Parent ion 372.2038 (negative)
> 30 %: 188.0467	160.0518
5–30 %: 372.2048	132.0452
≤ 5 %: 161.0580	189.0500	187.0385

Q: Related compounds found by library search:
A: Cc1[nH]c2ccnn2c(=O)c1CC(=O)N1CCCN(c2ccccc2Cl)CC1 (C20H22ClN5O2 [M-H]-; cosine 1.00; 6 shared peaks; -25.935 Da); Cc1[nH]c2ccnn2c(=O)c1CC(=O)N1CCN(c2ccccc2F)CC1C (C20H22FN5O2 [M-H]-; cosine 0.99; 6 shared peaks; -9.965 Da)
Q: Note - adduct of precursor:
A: [M-H]-
Q: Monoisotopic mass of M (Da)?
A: 373.2114
Q: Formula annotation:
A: C19H27N5O3
Q: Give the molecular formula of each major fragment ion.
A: 188.0467 C9H6N3O2-, 160.0518 C8H6N3O-
Q: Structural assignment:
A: C(=O)(Cc1c(C)[nH]c2ccnn2c1=O)N1CCN(C2CCOCC2)CC1C
Q: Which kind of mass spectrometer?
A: Bruker timsTOF Pro 2
Q: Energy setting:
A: 40 eV
Q: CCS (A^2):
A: 190.4
